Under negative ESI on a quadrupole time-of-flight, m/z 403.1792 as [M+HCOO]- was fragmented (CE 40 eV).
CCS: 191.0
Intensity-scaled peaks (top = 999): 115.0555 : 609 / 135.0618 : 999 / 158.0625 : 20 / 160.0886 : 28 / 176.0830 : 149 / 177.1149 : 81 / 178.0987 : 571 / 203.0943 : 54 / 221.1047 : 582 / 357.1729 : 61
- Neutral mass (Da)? 358.1805
- Assign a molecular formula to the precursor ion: C20H24FN4O4-
- What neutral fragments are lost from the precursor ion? CH2O2 (formic acid from the adduct) to 357.1729
- Identify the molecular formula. C19H23FN4O2
- Output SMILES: Cc1nnc(C2CC(O)C(CNC(=O)CC=Cc3ccccc3F)C2)[nH]1
